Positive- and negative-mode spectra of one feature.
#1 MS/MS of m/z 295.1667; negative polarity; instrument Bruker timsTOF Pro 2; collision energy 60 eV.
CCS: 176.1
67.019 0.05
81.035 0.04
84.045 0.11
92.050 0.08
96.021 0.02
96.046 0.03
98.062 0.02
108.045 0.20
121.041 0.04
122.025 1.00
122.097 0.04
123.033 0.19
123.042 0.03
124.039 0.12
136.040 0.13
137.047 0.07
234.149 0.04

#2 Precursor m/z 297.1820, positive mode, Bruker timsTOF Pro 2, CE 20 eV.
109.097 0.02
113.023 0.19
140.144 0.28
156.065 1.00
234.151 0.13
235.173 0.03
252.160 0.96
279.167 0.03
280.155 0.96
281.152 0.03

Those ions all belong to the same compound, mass 296.1740 from 295.1667 as [M-H]-; 296.1747 from 297.1820 as [M+H]+.
Provide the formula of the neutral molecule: C15H24N2O4
Fragment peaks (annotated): from the [M-H]- precursor, 136.040 C7H6NO2-, 124.039 C6H6NO2-, 123.033 C6H5NO2-, 122.025 C6H4NO2-, 108.045 C6H6NO-
Predicted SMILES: NC(=O)CN(CCC1CCCCC1)C(=O)C1CC1C(=O)O
Best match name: 2-[(carbamoylmethyl)(2-cyclohexylethyl)carbamoyl]cyclopropane-1-carboxylic acid
